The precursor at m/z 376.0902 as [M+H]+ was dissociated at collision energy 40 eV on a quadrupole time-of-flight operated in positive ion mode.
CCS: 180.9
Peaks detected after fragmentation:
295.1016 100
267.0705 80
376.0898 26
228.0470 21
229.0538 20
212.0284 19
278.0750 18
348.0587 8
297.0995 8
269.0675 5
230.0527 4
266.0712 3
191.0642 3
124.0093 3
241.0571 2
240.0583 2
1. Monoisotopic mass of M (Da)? 375.0824
2. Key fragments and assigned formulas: 295.1016 C16H15N4S+, 278.0750 C16H12N3S+, 267.0705 C14H11N4S+, 229.0538 C11H9N4S+, 212.0284 C11H6N3S+
3. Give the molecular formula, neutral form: C16H17N5O2S2
4. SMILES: c1cc2c(NCC3(S(N)(=O)=O)CCC3)nc(-c3ccccn3)nc2s1
5. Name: 1-({[2-(pyridin-2-yl)thieno[2,3-d]pyrimidin-4-yl]amino}methyl)cyclobutane-1-sulfonamide
